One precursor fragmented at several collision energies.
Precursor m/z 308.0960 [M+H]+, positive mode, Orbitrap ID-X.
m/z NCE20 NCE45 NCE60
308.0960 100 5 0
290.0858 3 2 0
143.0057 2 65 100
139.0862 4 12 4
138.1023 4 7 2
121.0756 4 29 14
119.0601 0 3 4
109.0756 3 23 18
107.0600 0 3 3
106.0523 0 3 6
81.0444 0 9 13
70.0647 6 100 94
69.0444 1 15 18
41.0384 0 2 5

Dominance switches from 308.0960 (C15H16ClFN3O+) to 143.0057 (C7H5ClF+) across the collision energy range.
1. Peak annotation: 143.0057 C7H5ClF+, 121.0756 C7H9N2+, 109.0756 C6H9N2+, 81.0444 C4H5N2+, 70.0647 C4H8N+, 69.0444 C3H5N2+
2. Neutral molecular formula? C15H15ClFN3O
3. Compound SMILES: O=C(Cc1c(F)cccc1Cl)N1CC(Cn2ccnc2)C1
